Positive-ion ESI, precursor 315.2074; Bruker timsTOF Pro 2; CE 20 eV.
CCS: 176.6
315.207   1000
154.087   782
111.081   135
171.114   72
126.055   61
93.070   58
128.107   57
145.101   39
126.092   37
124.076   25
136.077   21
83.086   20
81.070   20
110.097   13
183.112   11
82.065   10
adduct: [M+H]+
candidate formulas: C12H26N8S (0.0 ppm), C19H26N2O2 (+2.2 ppm), C17H25F3N2 (+10.0 ppm); 18 CHNOPSFCl formulas within 10 ppm
formula: C19H26N2O2
fragments: 171.114 C8H15N2O2+; 154.087 C8H12NO2+; 111.081 C7H11O+
smiles: Cc1ccccc1C1(CNC(=O)N2CCC3(CCOC3)C2)CC1
